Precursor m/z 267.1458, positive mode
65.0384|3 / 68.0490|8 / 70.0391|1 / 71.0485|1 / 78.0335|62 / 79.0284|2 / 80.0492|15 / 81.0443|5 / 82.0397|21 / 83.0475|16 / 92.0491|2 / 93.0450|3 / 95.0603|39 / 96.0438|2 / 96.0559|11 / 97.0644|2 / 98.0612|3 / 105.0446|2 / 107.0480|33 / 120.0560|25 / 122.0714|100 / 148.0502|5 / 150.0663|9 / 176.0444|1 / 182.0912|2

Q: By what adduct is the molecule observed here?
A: [M+H]+
Q: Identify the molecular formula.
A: C12H18N4O3
Q: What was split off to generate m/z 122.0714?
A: C6H11NO3
Q: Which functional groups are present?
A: ester, amide, methoxy
Q: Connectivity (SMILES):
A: COC(=O)C1CCc2nnc(C(=O)NC(C)C)n2C1
Q: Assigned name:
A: methyl 3-[(propan-2-yl)carbamoyl]-5H,6H,7H,8H-[1,2,4]triazolo[4,3-a]pyridine-6-carboxylate
Q: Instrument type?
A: Bruker timsTOF Pro 2
Q: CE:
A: 60 eV
Q: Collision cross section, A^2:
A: 162.7
